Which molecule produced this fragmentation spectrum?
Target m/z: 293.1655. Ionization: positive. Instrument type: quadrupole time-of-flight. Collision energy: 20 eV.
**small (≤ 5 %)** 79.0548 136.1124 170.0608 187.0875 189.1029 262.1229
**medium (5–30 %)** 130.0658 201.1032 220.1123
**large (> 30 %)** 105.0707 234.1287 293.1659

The [M+H]+ assignment implies a neutral mass of 293.1655 - 1.0073 = 292.1582 Da.
10 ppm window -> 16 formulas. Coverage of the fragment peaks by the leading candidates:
C16H21FN2O2 -1.7 ppm, 58%
C19H20N2O +2.3 ppm, 100%
C9H18F2N8O +3.6 ppm, 96%
C12H17FN8 +7.5 ppm, 92%
C16H24N2OS -9.3 ppm, 58%
best_formula=C19H20N2O ppm_error=+2.3 rdbe=11
Fragment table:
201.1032 C12H13N2O+, loss of C7H8
187.0875 C11H11N2O+, loss of C8H10
170.0608 C11H8NO+, loss of C8H13N
130.0658 C9H8N+, loss of C10H13NO; indolylmethyl (quinolinium)
105.0707 C8H9+, loss of C11H12N2O
Likely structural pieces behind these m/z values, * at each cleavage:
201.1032 *CN(C)C(=O)Cc1c[nH]c2ccccc12
187.0875 *N(C)C(=O)Cc1c[nH]c2ccccc12
130.0658 *Cc1c[nH]c2ccccc12
105.0707 *Cc1ccccc1C
Note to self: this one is N(C)(Cc1ccccc1C)C(=O)Cc1c[nH]c2ccccc12, C19H20N2O.
